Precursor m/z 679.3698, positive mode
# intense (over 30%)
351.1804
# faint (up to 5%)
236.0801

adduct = [2M+Na]+
formula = C18H24N4O2
rdbe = 9
smiles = CC1CN(C(=O)NCCc2ccn(-c3ccccc3)n2)CC(C)O1
instrument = Bruker timsTOF Pro 2
collision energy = 20/40/60 eV combined
ccs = 254.4
